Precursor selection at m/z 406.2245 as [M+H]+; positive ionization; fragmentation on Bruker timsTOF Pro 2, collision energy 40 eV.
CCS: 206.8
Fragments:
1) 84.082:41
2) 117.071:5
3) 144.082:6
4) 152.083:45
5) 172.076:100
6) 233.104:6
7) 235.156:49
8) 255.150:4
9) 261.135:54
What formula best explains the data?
C23H27N5O2
Putative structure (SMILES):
Cc1cc(C)c2cc(C(=O)N3CCCC(n4ncc(N5CCC5)cc4=O)C3)[nH]c2c1
